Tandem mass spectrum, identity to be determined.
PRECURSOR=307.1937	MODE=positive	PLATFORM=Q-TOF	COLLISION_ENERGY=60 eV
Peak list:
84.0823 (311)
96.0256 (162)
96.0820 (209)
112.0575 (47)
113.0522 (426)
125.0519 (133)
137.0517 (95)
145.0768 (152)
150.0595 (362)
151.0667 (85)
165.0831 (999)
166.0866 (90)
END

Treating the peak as [M+H]+ leaves a neutral of 307.1937 - 1.0073 = 306.1864 Da.
Exam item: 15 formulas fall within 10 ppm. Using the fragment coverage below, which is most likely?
C13H24F2N4O2 -1.0 ppm, 27%
C14H28FN2O2P -2.7 ppm, 22%
C16H23FN4O +2.7 ppm, 88%
C9H20F2N10 +7.8 ppm, 42%
C11H26N6O2S +8.6 ppm, 61%
C16H23FN4O explains m/z 113.0522 as C5H6FN2+, a fragment for which C11H26N6O2S has no subformula.
Taking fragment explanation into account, C16H23FN4O ranks highest (+2.7 ppm; RDBE 7).
Breaking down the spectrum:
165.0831 C9H10FN2+, loss of C7H14N2O
150.0595 C8H7FN2+, loss of C8H17N2O
113.0522 C5H6FN2+, loss of C11H18N2O
96.0820 C6H10N+, loss of C10H14FN3O
84.0823 C5H10N+, loss of C11H14FN3O; tetrahydropyridinium (piperidine type)
Output: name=2-{4-[(3-fluoropyridin-2-yl)amino]piperidin-1-yl}-1-(pyrrolidin-1-yl)ethan-1-one; formula=C16H23FN4O; smiles=O=C(CN1CCC(Nc2ncccc2F)CC1)N1CCCC1
